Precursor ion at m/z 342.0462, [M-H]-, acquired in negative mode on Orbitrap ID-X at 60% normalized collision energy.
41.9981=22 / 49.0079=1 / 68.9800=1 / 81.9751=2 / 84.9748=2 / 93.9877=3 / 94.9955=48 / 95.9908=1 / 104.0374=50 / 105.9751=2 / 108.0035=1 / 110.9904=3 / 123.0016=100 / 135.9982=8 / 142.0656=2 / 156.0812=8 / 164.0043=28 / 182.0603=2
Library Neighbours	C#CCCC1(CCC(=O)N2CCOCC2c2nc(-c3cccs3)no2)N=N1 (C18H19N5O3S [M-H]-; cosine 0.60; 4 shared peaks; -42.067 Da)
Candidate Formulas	C12H8F3N5O4 (+1.9 ppm), C7H18Cl2F2N5O2P (-2.5 ppm), C10H13F3N3O5P (-3.0 ppm), C17H14ClN3OS (-3.3 ppm); 48 CHNOPSFCl formulas within 5 ppm
Formula	C17H14ClN3OS
Fragments	123.0016 C5H3N2S-, 94.9955 C5H3S-, 41.9981 CNO-
Diagnostic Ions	41.9981 = cyanate
Rdbe	12
Groups	amide; aniline nitrogen; benzene ring; thiophene; aryl chloride
Smiles	O=C(CNc1cccc2ccccc12)NN=Cc1ccc(Cl)s1
